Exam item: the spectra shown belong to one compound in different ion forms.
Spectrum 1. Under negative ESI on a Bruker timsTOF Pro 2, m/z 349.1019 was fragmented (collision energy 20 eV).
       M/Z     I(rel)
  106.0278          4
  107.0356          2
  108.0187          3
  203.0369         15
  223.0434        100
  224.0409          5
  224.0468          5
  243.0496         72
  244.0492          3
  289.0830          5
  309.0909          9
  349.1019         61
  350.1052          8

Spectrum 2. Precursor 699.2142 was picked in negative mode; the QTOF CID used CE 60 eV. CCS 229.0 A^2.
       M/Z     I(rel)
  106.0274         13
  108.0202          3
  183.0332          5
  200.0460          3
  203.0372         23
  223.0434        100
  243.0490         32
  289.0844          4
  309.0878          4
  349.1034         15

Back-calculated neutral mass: 350.1092 from 349.1019 as [M-H]-; 350.1107 from 699.2142 as [2M-H]-.
1. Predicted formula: C15H13F3N6O
2. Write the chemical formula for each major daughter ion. from the [M-H]- precursor, 309.0909 C15H10FN6O-, 243.0496 C9H6F3N4O-, 224.0409 C8H4F2N5O-, 223.0434 C9H5F2N4O-, 203.0369 C9H4FN4O-
3. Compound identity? 2-{3-[3-(1H-imidazol-2-yl)-1,2,4-oxadiazol-5-yl]-3-(trifluoromethyl)pyrrolidin-1-yl}pyridine
4. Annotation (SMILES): FC(F)(F)C1(c2nc(-c3ncc[nH]3)no2)CCN(c2ccccn2)C1
